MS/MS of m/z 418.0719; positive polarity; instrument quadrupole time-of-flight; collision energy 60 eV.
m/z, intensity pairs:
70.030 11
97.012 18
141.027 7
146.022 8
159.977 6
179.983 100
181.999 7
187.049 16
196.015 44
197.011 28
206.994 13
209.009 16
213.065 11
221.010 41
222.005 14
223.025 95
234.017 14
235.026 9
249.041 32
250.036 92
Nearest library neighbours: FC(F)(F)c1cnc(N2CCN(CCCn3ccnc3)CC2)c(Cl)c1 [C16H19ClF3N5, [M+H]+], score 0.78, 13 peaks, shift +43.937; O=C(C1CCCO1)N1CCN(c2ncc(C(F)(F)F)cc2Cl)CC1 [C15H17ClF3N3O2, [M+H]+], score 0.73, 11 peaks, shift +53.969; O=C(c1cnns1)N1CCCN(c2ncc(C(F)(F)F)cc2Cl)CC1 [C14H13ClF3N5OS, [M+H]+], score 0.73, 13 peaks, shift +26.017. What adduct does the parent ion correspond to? [M+H]+. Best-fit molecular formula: C16H15ClF3N5OS. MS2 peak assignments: 250.036 C9H8ClF3N3+, 209.009 C7H5ClF3N2+, 206.994 C7H3ClF3N2+, 179.983 C6H2ClF3N+, 70.030 C3H4NO+. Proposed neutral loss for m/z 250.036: C7H8N2OS. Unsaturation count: 10. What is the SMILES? C(=O)(c1snnc1C1CC1)N1CCN(c2ncc(C(F)(F)F)cc2Cl)CC1. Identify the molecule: 1-[3-chloro-5-(trifluoromethyl)pyridin-2-yl]-4-(4-cyclopropyl-1,2,3-thiadiazole-5-carbonyl)piperazine.
